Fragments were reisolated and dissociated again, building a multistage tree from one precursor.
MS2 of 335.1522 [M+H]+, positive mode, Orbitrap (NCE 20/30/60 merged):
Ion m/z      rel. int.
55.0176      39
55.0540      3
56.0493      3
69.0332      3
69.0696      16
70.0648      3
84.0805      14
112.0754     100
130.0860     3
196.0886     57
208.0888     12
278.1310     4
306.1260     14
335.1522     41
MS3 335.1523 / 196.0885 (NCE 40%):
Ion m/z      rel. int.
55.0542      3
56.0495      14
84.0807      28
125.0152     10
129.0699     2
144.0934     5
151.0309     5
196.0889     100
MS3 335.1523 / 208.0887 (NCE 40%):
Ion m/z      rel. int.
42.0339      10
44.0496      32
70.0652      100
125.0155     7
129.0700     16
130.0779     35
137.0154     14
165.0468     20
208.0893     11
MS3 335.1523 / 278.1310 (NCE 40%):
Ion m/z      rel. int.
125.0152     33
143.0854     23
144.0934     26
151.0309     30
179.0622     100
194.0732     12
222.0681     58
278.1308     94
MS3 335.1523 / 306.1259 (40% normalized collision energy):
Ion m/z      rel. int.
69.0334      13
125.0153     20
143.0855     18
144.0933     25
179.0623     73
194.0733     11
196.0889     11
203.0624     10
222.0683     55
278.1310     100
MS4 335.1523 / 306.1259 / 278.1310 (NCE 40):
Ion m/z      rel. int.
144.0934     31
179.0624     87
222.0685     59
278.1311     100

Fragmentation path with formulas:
C18H24ClN2O2+, minus C7H9NO2 gives C11H15ClN+
C18H24ClN2O2+, minus C6H9NO2 gives C12H15ClN+
C18H24ClN2O2+, minus C2H3NO gives C16H21ClNO+
C18H24ClN2O2+, minus CH3N gives C17H21ClNO2+, minus CO gives C16H21ClNO+
{"formula": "C18H23ClN2O2", "smiles": "CC1(C(=O)N2CCC(c3cccc(Cl)c3)CC2)CCC(=O)NC1", "name": "5-[4-(3-chlorophenyl)piperidine-1-carbonyl]-5-methylpiperidin-2-one"}
